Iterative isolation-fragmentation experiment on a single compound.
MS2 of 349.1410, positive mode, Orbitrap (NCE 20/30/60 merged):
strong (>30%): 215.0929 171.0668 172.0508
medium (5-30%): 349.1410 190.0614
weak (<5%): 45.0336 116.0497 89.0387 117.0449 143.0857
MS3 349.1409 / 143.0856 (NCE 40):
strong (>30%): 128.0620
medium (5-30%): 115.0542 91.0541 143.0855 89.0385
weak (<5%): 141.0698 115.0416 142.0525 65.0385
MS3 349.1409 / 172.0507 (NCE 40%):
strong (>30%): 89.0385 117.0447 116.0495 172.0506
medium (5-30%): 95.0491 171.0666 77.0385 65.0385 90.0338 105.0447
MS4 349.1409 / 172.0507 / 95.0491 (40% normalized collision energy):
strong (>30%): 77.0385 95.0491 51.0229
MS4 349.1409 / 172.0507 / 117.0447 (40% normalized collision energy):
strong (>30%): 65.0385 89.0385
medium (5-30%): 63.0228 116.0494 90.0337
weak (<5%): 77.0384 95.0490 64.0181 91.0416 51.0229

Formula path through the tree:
C18H17N6O2+, minus C9H11N3O gives C9H6N3O+, minus C2HNO gives C7H5N2+
Adduct	[M+H]+
Formula	C18H16N6O2
Smiles	O=C(NCCn1cc(-c2ccco2)cn1)c1cnn(-c2ccccc2)n1
